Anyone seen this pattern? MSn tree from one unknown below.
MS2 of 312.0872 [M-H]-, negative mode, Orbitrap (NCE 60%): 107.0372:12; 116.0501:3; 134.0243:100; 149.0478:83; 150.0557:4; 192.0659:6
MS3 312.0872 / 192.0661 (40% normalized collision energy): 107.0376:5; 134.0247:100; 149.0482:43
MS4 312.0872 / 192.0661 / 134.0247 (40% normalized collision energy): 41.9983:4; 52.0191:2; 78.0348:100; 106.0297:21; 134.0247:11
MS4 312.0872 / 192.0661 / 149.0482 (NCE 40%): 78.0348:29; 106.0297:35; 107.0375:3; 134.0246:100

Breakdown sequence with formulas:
C17H14NO5-, minus C7H4O2 gives C10H10NO3-, minus C3H6O gives C7H4NO2-
C17H14NO5-, minus C7H4O2 gives C10H10NO3-, minus C2H3O gives C8H7NO2-
{"formula": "C17H15NO5", "smiles": "CC(=O)Nc1ccc(OC2(C)OC(=O)c3ccccc3O2)cc1", "name": "Parcetasal"}
